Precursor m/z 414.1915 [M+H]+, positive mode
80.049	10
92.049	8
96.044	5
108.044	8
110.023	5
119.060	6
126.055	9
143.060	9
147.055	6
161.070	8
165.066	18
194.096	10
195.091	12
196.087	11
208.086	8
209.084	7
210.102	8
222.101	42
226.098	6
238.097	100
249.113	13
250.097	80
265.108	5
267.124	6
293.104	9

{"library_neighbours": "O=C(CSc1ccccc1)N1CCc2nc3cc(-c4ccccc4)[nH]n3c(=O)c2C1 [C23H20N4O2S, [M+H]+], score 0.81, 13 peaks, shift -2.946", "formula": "C24H23N5O2", "fragments": "293.104 C16H13N4O2+; 250.097 C15H12N3O+; 249.113 C15H13N4+; 238.097 C14H12N3O+; 222.101 C14H12N3+; 196.087 C12H10N3+; 143.060 C9H7N2+; 92.049 C6H6N+", "rdbe": "16", "smiles": "CCc1cccc(NC(=O)N2CCc3nc4cc(-c5ccccc5)[nH]n4c(=O)c3C2)c1", "instrument": "Orbitrap ID-X", "collision_energy": "NCE 60%"}
